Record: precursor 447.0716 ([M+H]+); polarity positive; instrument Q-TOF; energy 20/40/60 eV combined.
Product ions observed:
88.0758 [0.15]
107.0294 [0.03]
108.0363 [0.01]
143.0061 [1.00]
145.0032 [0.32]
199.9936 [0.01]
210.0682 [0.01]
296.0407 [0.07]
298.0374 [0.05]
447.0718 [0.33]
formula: C19H21Cl2FN2O3S
smiles: O=S(=O)(Cc1ccc(F)c(Cl)c1)NCC(c1ccccc1Cl)N1CCOCC1
name: 1-(3-chloro-4-fluorophenyl)-N-[2-(2-chlorophenyl)-2-(morpholin-4-yl)ethyl]methanesulfonamide
